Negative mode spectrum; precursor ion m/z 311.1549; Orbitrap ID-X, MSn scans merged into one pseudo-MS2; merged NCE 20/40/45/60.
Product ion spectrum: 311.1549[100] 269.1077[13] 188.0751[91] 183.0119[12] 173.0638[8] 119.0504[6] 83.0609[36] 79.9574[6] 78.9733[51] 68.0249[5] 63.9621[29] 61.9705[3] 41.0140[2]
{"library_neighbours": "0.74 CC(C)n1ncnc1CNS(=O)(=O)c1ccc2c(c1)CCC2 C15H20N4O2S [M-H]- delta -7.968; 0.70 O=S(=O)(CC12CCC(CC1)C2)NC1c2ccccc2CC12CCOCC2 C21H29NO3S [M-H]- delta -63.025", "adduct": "[M-H]-", "formula": "C14H24N4O2S", "precursor_ion": "C14H23N4O2S-", "fragments": "269.1077 C11H17N4O2S-, 188.0751 C8H14NO2S-, 173.0638 C8H13O2S-, 78.9733 HNO2S-, 63.9621 O2S-", "neutral_losses": "C3H6 (propene) to 269.1077", "smiles": "C12CCC(CS(=O)(=O)NCc3ncnn3C(C)C)(CC1)C2"}
